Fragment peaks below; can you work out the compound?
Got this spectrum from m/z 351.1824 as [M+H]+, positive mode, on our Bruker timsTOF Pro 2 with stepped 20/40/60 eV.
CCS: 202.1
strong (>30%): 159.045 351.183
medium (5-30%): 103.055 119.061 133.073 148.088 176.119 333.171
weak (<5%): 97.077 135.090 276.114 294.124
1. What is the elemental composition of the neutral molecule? C20H22N4O2
2. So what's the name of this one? 7-methyl-N-[5-(4-methylpiperazin-1-yl)pyridin-2-yl]-1-benzofuran-2-carboxamide
3. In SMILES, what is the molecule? Cc1cccc2cc(C(=O)Nc3ccc(N4CCN(C)CC4)cn3)oc12
